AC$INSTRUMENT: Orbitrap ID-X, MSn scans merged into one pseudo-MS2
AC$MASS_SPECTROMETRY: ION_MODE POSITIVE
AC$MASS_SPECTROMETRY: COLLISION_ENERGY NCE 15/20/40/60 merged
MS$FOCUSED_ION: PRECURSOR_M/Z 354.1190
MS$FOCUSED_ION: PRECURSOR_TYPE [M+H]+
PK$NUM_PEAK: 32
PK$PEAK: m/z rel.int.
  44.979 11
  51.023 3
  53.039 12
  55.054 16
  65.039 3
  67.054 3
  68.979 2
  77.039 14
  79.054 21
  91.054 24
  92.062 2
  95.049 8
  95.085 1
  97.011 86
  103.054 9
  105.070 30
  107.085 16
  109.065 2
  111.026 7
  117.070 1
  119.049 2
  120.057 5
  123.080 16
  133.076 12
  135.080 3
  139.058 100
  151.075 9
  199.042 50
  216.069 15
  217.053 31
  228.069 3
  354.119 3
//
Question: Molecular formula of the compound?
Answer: C17H23NO3S2
Question: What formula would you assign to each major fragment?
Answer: 199.042 C9H11O3S+; 139.058 C8H11S+; 105.070 C8H9+; 91.054 C7H7+; 55.054 C4H7+
Question: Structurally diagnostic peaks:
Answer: 77.039 = phenyl
Question: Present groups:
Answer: methoxy, sulfonamide, benzene ring, thiophene
Question: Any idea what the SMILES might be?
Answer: COc1cc(C)c(C)cc1S(=O)(=O)NCC(C)(C)c1ccsc1
